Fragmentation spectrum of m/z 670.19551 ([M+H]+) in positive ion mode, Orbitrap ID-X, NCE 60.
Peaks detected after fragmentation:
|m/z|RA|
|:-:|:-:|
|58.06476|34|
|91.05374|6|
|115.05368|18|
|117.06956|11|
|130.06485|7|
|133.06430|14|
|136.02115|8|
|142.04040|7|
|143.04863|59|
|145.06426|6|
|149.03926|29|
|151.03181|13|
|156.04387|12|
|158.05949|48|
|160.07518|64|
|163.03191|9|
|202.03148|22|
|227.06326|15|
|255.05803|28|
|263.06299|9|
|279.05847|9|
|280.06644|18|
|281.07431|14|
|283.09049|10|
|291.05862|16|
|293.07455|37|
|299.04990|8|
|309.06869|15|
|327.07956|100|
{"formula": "C35H32FN5O4S2", "smiles": "CN(C)CC#Cc1ccc(OCCCc2sc(N3CCc4cccc(C(=O)Nc5nc6ccccc6s5)c4C3)nc2C(=O)O)c(F)c1"}
